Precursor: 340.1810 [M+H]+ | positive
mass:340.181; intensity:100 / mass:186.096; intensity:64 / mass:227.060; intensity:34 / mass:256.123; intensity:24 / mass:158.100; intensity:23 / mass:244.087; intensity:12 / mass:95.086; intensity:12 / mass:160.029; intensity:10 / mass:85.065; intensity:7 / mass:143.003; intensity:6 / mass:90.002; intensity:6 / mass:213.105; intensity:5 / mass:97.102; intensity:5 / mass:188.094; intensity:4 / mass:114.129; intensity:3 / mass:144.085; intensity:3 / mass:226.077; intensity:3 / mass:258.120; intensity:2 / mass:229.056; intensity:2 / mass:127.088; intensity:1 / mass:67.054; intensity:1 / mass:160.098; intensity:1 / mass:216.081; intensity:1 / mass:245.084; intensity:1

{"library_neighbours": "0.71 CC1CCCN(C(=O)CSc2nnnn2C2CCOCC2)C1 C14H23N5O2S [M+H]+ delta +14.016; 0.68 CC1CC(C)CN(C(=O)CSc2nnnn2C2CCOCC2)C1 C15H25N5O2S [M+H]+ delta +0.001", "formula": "C15H25N5O2S", "precursor_ion": "C15H26N5O2S+", "fragments": "256.123 C10H18N5OS+, 227.060 C8H11N4O2S+, 186.096 C9H16NOS+", "smiles": "C1CC(NC(=O)CSc2nnnn2C2CCOCC2)CCC1C", "name": "N-(4-methylcyclohexyl)-2-{[1-(oxan-4-yl)-1H-1,2,3,4-tetrazol-5-yl]sulfanyl}acetamide", "instrument": "Bruker timsTOF Pro 2", "collision_energy": "20 eV", "ccs": "188.8"}
